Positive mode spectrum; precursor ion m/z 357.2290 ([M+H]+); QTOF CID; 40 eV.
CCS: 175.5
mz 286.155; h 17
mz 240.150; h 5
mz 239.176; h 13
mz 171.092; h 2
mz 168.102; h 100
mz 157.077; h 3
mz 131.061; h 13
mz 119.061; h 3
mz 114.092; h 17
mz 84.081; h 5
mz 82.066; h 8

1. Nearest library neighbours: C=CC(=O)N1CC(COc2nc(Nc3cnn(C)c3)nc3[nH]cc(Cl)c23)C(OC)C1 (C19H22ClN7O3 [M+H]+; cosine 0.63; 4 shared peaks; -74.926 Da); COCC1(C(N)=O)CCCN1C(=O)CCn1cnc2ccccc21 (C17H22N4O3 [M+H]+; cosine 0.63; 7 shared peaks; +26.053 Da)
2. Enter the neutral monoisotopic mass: 356.2212
3. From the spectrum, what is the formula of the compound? C20H28N4O2
4. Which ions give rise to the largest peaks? 286.155 C16H20N3O2+; 239.176 C13H23N2O2+; 168.102 C9H14NO2+; 131.061 C8H7N2+; 114.092 C6H12NO+
5. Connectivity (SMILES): COC1CC(CN2CCCC2)N(C(=O)CCn2cnc3ccccc32)C1
